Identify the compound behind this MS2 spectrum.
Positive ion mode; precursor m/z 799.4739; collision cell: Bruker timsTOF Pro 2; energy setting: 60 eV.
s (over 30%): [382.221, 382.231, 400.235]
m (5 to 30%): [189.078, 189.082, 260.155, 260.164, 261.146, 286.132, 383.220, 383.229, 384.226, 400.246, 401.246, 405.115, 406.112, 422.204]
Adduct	[2M+H]+
Formula	C23H30FN3O2
Smiles	n1cc2c(n1-c1ccc(F)cc1)CC(C)(C)CN(C(=O)CC1CCCCC1O)C2
